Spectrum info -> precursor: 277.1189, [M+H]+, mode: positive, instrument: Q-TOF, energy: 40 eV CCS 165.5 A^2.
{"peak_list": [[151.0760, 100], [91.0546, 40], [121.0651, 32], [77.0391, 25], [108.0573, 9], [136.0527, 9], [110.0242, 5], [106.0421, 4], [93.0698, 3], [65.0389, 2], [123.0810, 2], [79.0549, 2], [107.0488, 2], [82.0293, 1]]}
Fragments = 151.0760 C9H11O2+; 136.0527 C8H8O2+; 121.0651 C8H9O+; 110.0242 C5H4NO2+; 108.0573 C7H8O+; 106.0421 C7H6O+; 91.0546 C7H7+; 77.0391 C6H5+
Diagnostic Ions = 91.0546 = benzyl/tropylium, 77.0391 = phenyl
Formula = C14H16N2O4
Groups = amide, methoxy, benzene ring
Name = N-[(3,5-dimethoxyphenyl)methyl]-3-methyl-1,2-oxazole-5-carboxamide
Smiles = COc1cc(CNC(=O)c2cc(C)no2)cc(OC)c1
